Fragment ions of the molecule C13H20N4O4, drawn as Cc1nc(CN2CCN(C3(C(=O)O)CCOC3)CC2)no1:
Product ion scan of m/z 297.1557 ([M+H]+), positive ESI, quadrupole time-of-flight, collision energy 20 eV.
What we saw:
>30% at m/z 297.157 213.124.
5-30% at m/z 251.150 98.084.
<5% at m/z 197.093 183.125.
